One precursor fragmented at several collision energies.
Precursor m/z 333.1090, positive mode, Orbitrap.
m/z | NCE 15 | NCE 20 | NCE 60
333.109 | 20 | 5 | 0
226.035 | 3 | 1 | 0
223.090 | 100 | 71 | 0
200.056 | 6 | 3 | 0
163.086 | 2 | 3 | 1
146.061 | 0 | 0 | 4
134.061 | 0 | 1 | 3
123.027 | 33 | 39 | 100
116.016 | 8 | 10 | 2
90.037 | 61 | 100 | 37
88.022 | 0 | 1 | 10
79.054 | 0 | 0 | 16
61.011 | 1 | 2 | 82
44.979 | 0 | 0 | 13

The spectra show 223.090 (C11H15N2OS+) as the strongest signal at low energy, with 123.027 (C7H7S+) taking its place at high energy.
Adduct	[M+H]+
Formula	C17H20N2OS2
Smiles	Cc1ccccc1NC(=O)N1CCSC(c2cccs2)CC1
